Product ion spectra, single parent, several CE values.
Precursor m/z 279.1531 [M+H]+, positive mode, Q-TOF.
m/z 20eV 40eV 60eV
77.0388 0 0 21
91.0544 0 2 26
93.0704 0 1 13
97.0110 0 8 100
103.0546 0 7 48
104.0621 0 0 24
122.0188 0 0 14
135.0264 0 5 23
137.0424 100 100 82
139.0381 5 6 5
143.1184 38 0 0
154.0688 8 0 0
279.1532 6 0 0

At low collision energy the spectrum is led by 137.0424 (C8H9S+); at high energy, 97.0110 (C5H5S+) takes over.
Annotate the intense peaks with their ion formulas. 143.1184 C7H15N2O+; 137.0424 C8H9S+; 135.0264 C8H7S+; 122.0188 C7H6S+; 97.0110 C5H5S+
Write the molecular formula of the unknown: C15H22N2OS
Compound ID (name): 3-(1-ethylcyclobutyl)-1-(4,5,6,7-tetrahydro-1-benzothiophen-4-yl)urea
Annotation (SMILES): CCC1(NC(=O)NC2CCCc3sccc32)CCC1
